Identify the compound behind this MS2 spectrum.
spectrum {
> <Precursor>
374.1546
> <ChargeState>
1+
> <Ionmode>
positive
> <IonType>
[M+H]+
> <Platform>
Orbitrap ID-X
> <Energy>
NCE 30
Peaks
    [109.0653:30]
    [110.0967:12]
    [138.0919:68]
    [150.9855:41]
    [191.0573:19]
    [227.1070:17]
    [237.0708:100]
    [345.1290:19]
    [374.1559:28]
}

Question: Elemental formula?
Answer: C19H23N3O3S
Question: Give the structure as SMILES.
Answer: O=C(c1cc2occc2s1)N1CCN(C(=O)C2CC23CCNCC3)CC1
